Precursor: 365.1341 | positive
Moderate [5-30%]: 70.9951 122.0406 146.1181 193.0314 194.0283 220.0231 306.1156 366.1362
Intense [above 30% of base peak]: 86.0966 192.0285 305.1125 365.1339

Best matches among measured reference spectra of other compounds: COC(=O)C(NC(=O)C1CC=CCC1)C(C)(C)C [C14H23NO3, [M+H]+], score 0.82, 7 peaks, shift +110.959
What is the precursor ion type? [M+H]+
Best-fit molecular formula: C18H21FN2O3S
Fragment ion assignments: 305.1125 C16H18FN2OS+, 220.0231 C11H7FNOS+, 192.0285 C10H7FNS+, 146.1181 C7H16NO2+, 86.0966 C5H12N+
Interpret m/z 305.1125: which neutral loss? C2H4O2
Degree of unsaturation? 9
Translate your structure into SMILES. COC(=O)C(CC(C)C)NC(=O)Cc1csc(-c2ccc(F)cc2)n1
Which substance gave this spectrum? methyl 2-{2-[2-(4-fluorophenyl)-1,3-thiazol-4-yl]acetamido}-4-methylpentanoate
MS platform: Bruker timsTOF Pro 2
Energy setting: stepped 20/40/60 eV
CCS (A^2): 190.3
